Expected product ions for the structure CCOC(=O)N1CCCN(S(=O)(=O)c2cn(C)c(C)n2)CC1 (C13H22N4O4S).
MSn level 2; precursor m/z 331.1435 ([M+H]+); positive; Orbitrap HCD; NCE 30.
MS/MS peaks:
abundant (above 30% of base peak): 285.1016 141.0654. less abundant (5-30%): 331.1434 177.0325 123.0549. low abundance (below 5%): 257.0702 221.1394 163.0532.
